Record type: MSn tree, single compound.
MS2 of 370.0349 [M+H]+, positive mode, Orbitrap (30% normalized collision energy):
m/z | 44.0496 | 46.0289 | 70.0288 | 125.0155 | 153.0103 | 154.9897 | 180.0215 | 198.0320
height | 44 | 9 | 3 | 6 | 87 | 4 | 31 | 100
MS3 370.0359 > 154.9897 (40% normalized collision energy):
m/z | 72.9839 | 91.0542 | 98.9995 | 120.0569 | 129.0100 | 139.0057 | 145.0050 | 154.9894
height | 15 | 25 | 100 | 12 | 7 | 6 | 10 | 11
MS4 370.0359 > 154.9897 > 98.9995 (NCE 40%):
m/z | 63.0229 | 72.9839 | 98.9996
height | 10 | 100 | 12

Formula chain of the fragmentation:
C15H14Cl2N3O4+ -(C8H10ClN3O2)-> C7H4ClO2+ -(C2O2)-> C5H4Cl+
Q: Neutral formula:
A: C15H13Cl2N3O4
Q: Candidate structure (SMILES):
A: NCCOc1ccc(Cl)cc1C(=O)Nc1ccc([N+](=O)[O-])cc1Cl
Q: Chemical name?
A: 2-(2-aminoethoxy)-5-chloro-N-(2-chloro-4-nitrophenyl)benzamide
